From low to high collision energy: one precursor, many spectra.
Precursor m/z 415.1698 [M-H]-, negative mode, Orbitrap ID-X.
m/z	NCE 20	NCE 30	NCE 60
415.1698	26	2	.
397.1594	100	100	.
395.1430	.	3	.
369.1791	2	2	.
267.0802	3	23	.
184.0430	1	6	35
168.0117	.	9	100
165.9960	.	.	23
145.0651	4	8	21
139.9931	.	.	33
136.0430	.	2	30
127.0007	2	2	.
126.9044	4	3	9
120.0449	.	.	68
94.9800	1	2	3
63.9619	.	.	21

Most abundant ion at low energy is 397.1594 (C22H25N2O3S-); at high energy it is 168.0117 (C7H6NO2S-).
Q: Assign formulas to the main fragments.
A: 397.1594 C22H25N2O3S-, 267.0802 C12H15N2O3S-, 184.0430 C8H10NO2S-, 168.0117 C7H6NO2S-, 165.9960 C7H4NO2S-, 145.0651 C10H9O-, 139.9931 C6H4O2S-, 136.0430 C4H10NO2S-
Q: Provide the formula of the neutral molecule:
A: C22H28N2O4S
Q: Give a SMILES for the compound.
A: CCN(CC)S(=O)(=O)c1ccc(CNC(=O)C2(O)CCc3ccccc3C2)cc1
